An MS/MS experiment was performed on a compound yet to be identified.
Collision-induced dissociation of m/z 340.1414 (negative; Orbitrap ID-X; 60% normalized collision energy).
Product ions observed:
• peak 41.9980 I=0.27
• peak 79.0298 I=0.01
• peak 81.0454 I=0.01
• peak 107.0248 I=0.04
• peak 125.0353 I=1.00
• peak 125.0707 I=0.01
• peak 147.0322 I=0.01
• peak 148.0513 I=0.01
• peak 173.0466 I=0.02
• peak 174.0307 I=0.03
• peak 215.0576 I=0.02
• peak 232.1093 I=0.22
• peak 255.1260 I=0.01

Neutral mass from [M-H]-: 340.1414 + 1.0073 = 341.1487 Da.
Entry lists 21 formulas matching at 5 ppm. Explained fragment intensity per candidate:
C17H19N5O3 -0.3 ppm, 100%
C12H20ClN9O +2.2 ppm, 100%
C11H20N9O2P +2.7 ppm, 100%
Candidate C17H19N5O3 preferred (-0.3 ppm, RDBE 11); candidates such as C12H20ClN9O achieve the same coverage only with more heteroatom kinds.
Identify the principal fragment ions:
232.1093 C12H14N3O2-, loss of C5H4N2O
107.0248 C5H3N2O-, loss of C12H15N3O2
41.9980 CNO-, loss of C16H18N4O2; cyanate
What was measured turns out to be c1(-n2nc(-c3ccco3)cc2NC(=O)C(C)(C)C)nc(=O)cc(C)[nH]1, i.e. C17H19N5O3.
